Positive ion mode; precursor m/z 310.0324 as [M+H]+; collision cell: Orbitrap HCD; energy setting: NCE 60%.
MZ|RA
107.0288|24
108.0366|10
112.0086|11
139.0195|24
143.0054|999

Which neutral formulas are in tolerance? C12H9ClFN5S (0.0 ppm), C14H6F3NO4 (+0.7 ppm), C12H8F5NOS (+1.4 ppm), C17H8FNO2S (-2.8 ppm), C9H7ClF3N5O2 (+3.5 ppm); 37 CHNOPSFCl formulas within 5 ppm
Suggest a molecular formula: C12H9ClFN5S
Which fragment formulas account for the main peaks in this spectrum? 143.0054 C7H5ClF+
Unsaturation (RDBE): 10
Identify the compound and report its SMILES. Cn1nnc2c(SCc3c(F)cccc3Cl)ncnc21
